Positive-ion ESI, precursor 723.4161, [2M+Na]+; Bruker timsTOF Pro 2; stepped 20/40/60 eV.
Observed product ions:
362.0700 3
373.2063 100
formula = C18H30N4OS
